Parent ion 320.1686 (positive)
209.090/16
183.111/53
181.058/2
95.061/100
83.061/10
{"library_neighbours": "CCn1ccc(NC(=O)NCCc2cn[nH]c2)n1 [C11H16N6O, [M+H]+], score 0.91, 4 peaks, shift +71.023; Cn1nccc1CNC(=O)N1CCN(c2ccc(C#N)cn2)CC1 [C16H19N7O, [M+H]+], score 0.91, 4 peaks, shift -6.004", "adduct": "[M+H]+", "formula": "C13H20F3N5O", "precursor_ion": "C13H21F3N5O+", "groups": "tertiary amine, urea, pyrazole, trifluoromethyl", "smiles": "Cn1cc(CNC(=O)N2CCCN(CC(F)(F)F)CC2)cn1", "instrument": "Bruker timsTOF Pro 2", "collision_energy": "20 eV", "ccs": "242.7"}
